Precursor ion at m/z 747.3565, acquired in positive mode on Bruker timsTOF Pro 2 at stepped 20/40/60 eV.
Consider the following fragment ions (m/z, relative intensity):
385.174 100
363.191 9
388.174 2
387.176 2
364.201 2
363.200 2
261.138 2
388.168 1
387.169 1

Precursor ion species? [2M+Na]+. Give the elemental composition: C19H26N2O5. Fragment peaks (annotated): 385.174 C19H26N2NaO5+. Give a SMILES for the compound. c1(OCC)ccc(C(=O)N2CCC(NC(=O)C3COCCO3)CC2)cc1.
